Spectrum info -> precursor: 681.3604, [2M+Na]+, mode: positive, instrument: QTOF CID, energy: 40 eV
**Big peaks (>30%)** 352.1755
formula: C17H23N5O2
